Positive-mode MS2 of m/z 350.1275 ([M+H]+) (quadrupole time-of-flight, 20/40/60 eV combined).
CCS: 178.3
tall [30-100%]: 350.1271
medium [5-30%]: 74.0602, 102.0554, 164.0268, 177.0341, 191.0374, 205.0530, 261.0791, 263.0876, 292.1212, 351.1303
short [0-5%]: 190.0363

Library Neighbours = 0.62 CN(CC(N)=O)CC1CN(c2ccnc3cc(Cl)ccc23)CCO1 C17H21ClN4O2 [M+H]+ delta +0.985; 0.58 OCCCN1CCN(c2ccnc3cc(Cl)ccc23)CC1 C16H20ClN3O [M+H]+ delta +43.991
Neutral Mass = 349.1193
Formula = C17H20ClN3O3
Precursor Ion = C17H21ClN3O3+
Fragments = 292.1212 C15H19ClN3O+; 205.0530 C11H10ClN2+; 164.0268 C9H7ClN+; 102.0554 C4H8NO2+; 74.0602 C3H8NO+
Smiles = CN(CC(=O)O)CC1CN(c2ccnc3c(Cl)cccc23)CCO1
